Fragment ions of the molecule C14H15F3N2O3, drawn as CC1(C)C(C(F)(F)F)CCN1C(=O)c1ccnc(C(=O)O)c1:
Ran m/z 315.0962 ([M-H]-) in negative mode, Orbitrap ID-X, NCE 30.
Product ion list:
"Product m/z","Height %","ion"
"122.0243","5","C6H4NO2-"
"126.0720","62","C7H9FN-"
"146.0477","6","C8H6N2O-"
"147.0558","4","C8H7N2O-"
"183.0920","3","C12H11N2-"
"203.0989","3",""
"211.0871","18","C13H11N2O-"
"231.0933","100","C13H12FN2O-"
"251.0995","51","C13H13F2N2O-"
"271.1056","10","C13H14F3N2O-"
"315.0959","63","C14H14F3N2O3-"
